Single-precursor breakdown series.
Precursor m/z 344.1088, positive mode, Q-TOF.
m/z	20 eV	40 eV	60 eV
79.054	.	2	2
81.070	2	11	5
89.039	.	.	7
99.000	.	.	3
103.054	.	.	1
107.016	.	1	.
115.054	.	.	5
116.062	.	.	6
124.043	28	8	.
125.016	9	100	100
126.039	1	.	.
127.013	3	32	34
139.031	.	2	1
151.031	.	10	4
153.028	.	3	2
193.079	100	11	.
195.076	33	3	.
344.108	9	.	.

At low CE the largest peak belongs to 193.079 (C12H14Cl+); by high CE, 125.016 (C7H6Cl+) is largest.
{"adduct": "[M+H]+", "fragments": "193.079 C12H14Cl+, 125.016 C7H6Cl+, 124.043 C3H10NO2S+, 81.070 C6H9+", "formula": "C16H22ClNO3S", "smiles": "CS(=O)(=O)CCNC(=O)C1(c2cccc(Cl)c2)CCCCC1"}
